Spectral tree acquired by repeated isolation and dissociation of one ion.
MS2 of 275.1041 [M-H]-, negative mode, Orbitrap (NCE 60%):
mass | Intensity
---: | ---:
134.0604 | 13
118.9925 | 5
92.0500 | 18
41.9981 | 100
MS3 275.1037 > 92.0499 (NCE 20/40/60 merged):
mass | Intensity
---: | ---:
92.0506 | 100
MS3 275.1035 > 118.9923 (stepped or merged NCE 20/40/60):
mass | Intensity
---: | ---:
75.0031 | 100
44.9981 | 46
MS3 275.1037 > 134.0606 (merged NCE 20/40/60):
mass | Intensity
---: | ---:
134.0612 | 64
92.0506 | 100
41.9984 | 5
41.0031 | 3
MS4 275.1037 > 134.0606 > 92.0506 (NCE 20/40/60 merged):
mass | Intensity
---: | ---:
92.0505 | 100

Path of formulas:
C14H15N2O4- -(C8H9NO4)-> C6H6N-
C14H15N2O4- -(C6H7NO3)-> C8H8NO- -(C2H2O)-> C6H6N-
Which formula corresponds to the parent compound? C14H16N2O4
Propose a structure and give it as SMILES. CC(=O)Nc1ccc(C(=O)NCC2(C(=O)O)CC2)cc1
